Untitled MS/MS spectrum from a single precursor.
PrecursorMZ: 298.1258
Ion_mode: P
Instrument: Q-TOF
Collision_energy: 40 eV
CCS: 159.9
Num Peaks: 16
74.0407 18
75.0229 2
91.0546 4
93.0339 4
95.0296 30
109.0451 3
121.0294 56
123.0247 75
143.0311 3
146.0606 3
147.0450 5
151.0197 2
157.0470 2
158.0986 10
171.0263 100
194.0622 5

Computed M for [M+H]+: 298.1258 - 1.0073 = 297.1185
Taking C15H17F2NO3 from the 28 candidates at 10 ppm (+2.9 ppm error, RDBE 7).
Assigned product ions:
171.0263 C8H5F2O2+, loss of C7H13NO
143.0311 C7H5F2O+, loss of C8H13NO2
95.0296 C6H4F+, loss of C9H14FNO3
93.0339 C6H5O+, loss of C9H13F2NO2
91.0546 C7H7+, loss of C8H11F2NO3
Substructure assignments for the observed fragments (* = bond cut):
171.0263 *C(=O)c1ccccc1OC(F)F
143.0311 *c1ccccc1OC(F)F
93.0339 *Oc1ccccc1*
The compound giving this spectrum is 8-[2-(difluoromethoxy)benzoyl]-5-oxa-8-azaspiro[3.5]nonane, C15H17F2NO3, SMILES O=C(c1ccccc1OC(F)F)N1CCOC2(CCC2)C1.
